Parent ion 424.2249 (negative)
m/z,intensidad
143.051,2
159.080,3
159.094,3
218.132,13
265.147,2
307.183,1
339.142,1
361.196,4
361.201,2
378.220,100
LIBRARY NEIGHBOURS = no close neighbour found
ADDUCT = [M+HCOO]-
CANDIDATE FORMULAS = C23H29N3O2 (+1.9 ppm), C15H30F5N3O2 (+2.3 ppm), C13H30FN9OS (-2.9 ppm), C15H33N5O4S (+3.6 ppm), C21H28F3N3 (+8.3 ppm); 35 CHNOPSFCl formulas within 10 ppm
FORMULA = C23H29N3O2
PRECURSOR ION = C24H30N3O4-
FRAGMENTS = 378.220 C23H28N3O2-; 361.196 C23H25N2O2-; 218.132 C12H16N3O-; 159.094 C10H11N2-
GROUPS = amide; tertiary amine; benzene ring; pyrrolidine
NAME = 1-({3-[3-(2-methylphenyl)butanamido]phenyl}methyl)pyrrolidine-2-carboxamide
SMILES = c1ccc(C(C)CC(=O)Nc2cccc(CN3CCCC3C(N)=O)c2)c(C)c1
INSTRUMENT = Bruker timsTOF Pro 2
COLLISION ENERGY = 20/40/60 eV combined
CCS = 208.2
